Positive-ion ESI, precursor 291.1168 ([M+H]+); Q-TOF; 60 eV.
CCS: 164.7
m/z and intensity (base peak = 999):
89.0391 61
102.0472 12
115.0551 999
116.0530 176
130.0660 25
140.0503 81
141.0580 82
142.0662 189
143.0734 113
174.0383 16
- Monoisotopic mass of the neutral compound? 290.1089
- Major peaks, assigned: 143.0734 C10H9N+, 142.0662 C10H8N+, 141.0580 C10H7N+, 140.0503 C10H6N+
- Annotation, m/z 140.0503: C10H6N+
- From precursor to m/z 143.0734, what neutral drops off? C5H10NO2S
- Elemental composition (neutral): C15H18N2O2S
- Functional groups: sulfonamide; benzene ring; pyridine
- Title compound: N-(cyclopropylmethyl)-N,3-dimethylquinoline-8-sulfonamide
- Predicted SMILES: Cc1cnc2c(S(=O)(=O)N(C)CC3CC3)cccc2c1
